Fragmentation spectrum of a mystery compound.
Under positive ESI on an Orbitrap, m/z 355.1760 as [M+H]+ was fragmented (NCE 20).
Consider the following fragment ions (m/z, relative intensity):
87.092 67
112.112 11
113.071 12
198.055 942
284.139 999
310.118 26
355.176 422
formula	C19H22N4O3
smiles	CCNC(=O)N1CCN(C(=O)c2cnccc2Oc2ccccc2)CC1
